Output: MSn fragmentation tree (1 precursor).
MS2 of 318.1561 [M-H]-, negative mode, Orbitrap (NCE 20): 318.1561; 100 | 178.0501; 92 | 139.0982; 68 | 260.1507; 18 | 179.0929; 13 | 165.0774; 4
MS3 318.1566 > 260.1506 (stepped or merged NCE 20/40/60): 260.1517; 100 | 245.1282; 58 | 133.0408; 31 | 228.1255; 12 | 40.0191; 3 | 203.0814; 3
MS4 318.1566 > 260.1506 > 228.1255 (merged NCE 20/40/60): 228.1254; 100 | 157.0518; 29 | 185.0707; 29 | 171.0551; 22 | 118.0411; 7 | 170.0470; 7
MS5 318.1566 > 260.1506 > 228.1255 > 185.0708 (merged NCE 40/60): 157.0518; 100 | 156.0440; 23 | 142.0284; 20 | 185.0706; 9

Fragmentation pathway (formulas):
C15H20N5O3- -(C2H2O2)-> C13H18N5O- -(CH4O)-> C12H14N5- -(C3H7)-> C9H7N5-
FORMULA: C15H21N5O3
SMILES: COc1cn(CC(=O)Nc2n[nH]c(CC(C)C)n2)c(C)cc1=O
